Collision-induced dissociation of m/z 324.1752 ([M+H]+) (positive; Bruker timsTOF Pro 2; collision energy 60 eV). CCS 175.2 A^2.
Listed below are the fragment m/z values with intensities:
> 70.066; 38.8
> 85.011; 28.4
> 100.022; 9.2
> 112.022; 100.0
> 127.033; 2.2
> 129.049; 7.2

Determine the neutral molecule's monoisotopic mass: 323.1667
Peak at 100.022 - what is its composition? C4H6NS+
To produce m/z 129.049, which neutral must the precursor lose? C11H17NO2
What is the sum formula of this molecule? C16H25N3O2S
Structure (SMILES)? Cc1ncsc1CNC(=O)C1CCCN1C(=O)CC(C)(C)C
Structure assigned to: 1-(3,3-dimethylbutanoyl)-N-[(4-methyl-1,3-thiazol-5-yl)methyl]pyrrolidine-2-carboxamide
